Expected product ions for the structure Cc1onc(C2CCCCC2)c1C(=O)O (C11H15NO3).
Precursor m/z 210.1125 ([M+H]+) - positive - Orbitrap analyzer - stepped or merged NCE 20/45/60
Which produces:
210.112 (100) (C11H16NO3+), 55.054 (39) (C4H7+), 150.091 (14) (C9H12NO+), 83.085 (8) (C6H11+), 43.018 (4), 94.065 (3) (C6H8N+), 109.028 (3), 68.013 (3) (C3H2NO+), 122.096 (3) (C8H12N+), 105.070 (2), 79.054 (2)
